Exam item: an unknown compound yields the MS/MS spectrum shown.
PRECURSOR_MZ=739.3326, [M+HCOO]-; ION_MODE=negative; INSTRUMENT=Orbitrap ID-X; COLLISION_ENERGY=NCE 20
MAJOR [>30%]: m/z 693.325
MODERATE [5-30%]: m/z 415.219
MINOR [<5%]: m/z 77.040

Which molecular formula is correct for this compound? C33H43FN10O6. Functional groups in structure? amide, alcohol, primary amine, guanidine, benzene ring, indole, pyrrolidine. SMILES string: NC(=O)C(Cc1c[nH]c2ccccc12)NC(=O)CNC(=O)C(CCCN=C(N)N)NC(=O)C1CC(O)CN1C(=O)C(N)Cc1ccc(F)cc1. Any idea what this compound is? Nemifitide.
